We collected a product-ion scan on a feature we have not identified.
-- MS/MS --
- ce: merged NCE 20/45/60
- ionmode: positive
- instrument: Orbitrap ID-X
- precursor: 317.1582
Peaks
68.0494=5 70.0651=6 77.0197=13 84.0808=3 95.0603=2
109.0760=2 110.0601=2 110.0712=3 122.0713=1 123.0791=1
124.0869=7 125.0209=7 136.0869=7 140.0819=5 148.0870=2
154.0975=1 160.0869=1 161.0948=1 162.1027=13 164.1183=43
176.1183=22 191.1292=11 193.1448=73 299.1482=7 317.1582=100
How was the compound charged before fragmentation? [M+H]+. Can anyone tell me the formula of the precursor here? C14H20F3N4O+. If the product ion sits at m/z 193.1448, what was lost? C4H3F3O. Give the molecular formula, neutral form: C14H19F3N4O. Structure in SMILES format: O=C(CCC(F)(F)F)N1CCCC(c2n[nH]c(C3CC3)n2)C1.
